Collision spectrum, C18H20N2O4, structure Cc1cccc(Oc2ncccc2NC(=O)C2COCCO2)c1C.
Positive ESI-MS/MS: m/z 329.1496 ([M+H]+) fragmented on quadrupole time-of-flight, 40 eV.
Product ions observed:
215.1188 100 C13H15N2O+ / 87.0444 37 C4H7O2+ / 225.1034 9 C14H13N2O+ / 105.0705 8 C8H9+ / 81.0449 8 C4H5N2+ / 241.0975 7 C14H13N2O2+ / 109.0398 7 C5H5N2O+ / 197.1079 3 C13H13N2+ / 187.1238 3 C12H15N2+ / 239.1192 3 C15H15N2O+ / 200.0949 2 C12H12N2O+ / 170.0972 2 C12H12N+
